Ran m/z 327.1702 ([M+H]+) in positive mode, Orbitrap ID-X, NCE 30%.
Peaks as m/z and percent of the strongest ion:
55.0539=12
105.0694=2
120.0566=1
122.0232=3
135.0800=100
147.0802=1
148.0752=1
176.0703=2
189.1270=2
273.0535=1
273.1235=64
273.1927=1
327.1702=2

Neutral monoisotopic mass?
326.1630
Formula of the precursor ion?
C19H23N2O3+
For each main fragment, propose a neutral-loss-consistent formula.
273.1235 C15H17N2O3+; 135.0800 C9H11O+; 122.0232 C6H4NO2+; 55.0539 C4H7+
What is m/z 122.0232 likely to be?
C6H4NO2+
What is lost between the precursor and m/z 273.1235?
C4H6
Which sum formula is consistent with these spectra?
C19H22N2O3
Number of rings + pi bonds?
10
Which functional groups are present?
amide; methoxy; benzene ring; pyridine
What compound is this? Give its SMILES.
COc1ccccc1CCNC(=O)c1ccnc(OCC2CC2)c1
